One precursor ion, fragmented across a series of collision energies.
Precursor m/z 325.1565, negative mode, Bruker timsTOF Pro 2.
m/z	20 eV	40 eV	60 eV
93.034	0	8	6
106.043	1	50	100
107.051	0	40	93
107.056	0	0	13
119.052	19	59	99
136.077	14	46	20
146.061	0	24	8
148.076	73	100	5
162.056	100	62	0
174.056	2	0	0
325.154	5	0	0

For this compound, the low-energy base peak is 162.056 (C9H8NO2-) and the high-energy base peak is 106.043 (C7H6O-).
Q: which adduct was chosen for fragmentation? [M-H]-. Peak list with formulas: 162.056 C9H8NO2-; 148.076 C9H10NO-; 146.061 C9H8NO-; 136.077 C8H10NO-; 119.052 C8H7O-; 107.051 C7H7O-; 106.043 C7H6O-. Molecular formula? C19H22N2O3. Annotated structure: c1ccc(C2CC2NC(=O)NCCc2cccc(O)c2)c(OC)c1.
